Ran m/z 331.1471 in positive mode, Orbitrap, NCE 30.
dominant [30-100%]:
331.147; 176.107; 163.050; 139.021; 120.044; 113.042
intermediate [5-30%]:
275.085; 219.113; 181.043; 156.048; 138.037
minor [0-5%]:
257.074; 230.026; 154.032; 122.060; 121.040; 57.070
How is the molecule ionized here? [M+H]+. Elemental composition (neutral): C18H22N2O2S. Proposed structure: Cc1scc(C(=O)NN=Cc2ccc(OCC(C)C)cc2)c1C.
